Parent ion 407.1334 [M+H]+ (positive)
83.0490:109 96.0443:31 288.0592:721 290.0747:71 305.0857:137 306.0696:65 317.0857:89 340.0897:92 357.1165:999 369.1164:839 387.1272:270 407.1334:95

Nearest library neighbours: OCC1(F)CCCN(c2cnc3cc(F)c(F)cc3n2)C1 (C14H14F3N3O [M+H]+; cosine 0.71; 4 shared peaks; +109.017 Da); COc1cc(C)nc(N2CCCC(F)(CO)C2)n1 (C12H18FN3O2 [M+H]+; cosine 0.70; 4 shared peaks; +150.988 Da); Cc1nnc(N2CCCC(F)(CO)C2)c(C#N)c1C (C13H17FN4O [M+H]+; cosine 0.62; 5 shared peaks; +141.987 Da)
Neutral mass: 406.1264
Which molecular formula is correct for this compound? C22H19FN4OS
Key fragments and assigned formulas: 387.1272 C22H19N4OS+; 369.1164 C22H17N4S+; 357.1165 C21H17N4S+; 305.0857 C17H13N4S+; 288.0592 C17H10N3S+
Which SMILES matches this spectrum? OCC1(F)CCN(c2nc(-c3ccccn3)nc3scc(-c4ccccc4)c23)C1
Instrument: Orbitrap ID-X
Which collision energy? NCE 45%
